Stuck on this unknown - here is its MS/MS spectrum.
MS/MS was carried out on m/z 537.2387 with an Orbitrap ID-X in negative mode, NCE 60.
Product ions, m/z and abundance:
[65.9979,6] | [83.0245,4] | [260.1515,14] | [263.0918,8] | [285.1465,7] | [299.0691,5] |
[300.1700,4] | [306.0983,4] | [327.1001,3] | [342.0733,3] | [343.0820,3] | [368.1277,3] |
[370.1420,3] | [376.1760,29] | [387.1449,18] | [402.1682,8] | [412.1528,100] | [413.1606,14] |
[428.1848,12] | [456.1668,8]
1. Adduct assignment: [M-H]-
2. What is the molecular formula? C28H35ClN6O3
3. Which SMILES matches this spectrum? COc1c(Nc2ncc(Cl)c(NC3C4C=CC(C4)C3C(N)=O)n2)ccc2c1CCC(N1CCOCC1)CC2
